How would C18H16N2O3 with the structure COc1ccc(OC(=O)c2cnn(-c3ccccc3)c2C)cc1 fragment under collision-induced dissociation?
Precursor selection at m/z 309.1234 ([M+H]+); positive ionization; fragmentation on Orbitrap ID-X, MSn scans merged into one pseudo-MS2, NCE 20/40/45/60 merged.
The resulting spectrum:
95.0490 206 C6H7O+
105.0446 81
118.0650 90
157.0759 75 C10H9N2+
158.0837 106 C10H10N2+
159.0916 173 C10H11N2+
185.0709 231 C11H9N2O+
309.1232 999 C18H17N2O3+
